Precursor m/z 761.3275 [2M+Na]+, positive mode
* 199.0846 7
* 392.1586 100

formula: C20H23N3O4
fragments: 392.1586 C20H23N3NaO4+; 199.0846 C10H12N2NaO+
rdbe: 11
smiles: CCc1[nH]c(C(=O)Nc2ccccc2N2CCCC2=O)c(C)c1C(=O)OC
instrument: Bruker timsTOF Pro 2
collision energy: 40 eV
ccs: 275.3
